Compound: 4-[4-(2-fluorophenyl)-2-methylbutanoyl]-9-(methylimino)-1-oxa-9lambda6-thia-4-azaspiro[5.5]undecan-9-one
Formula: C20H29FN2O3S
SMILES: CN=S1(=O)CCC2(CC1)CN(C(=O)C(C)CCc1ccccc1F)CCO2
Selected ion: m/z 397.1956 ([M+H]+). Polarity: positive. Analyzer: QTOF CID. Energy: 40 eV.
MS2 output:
```
397.1971[14] <C20H30FN2O3S+>
223.1158[3]
222.1296[5] <C13H17FNO+>
192.1389[3]
188.0750[11]
179.0873[3] <C11H12FO+>
151.0924[17] <C10H12F+>
150.0918[3] <C9H12NO+>
140.1074[6] <C8H14NO+>
139.0994[2] <C8H13NO+>
138.0918[3] <C8H12NO+>
129.0375[4]
126.0919[7] <C7H12NO+>
112.0759[13] <C6H10NO+>
109.0451[100] <C7H6F+>
108.0815[3]
```
CCS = 192.9
